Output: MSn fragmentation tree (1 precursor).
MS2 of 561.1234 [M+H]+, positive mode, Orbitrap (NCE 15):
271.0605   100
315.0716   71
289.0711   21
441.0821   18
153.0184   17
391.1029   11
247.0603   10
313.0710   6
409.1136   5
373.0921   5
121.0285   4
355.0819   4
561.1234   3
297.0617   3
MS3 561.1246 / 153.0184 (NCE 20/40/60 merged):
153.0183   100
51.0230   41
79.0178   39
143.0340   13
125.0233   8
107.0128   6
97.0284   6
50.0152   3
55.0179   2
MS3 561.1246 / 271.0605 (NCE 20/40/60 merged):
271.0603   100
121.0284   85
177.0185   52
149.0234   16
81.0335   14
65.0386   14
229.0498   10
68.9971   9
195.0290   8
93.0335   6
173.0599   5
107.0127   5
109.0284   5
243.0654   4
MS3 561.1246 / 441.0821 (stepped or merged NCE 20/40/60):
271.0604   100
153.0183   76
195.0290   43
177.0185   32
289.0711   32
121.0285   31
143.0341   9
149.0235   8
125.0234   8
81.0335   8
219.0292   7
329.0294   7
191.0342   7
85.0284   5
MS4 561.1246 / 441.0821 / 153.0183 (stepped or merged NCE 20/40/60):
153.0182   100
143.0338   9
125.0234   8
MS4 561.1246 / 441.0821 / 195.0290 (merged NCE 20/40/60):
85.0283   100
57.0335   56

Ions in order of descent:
C26H25O14+, minus C19H20O10 gives C7H5O4+
C26H25O14+, minus C11H14O9 gives C15H11O5+
C26H25O14+, minus C4H8O4 gives C22H17O10+, minus C15H12O6 gives C7H5O4+
C26H25O14+, minus C4H8O4 gives C22H17O10+, minus C13H10O5 gives C9H7O5+
Give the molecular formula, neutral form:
C26H24O14
Elucidated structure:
O=C(OC1C(c2c(O)cc(O)c(C(=O)c3ccc(O)cc3)c2O)OC(CO)C(O)C1O)c1cc(O)c(O)c(O)c1
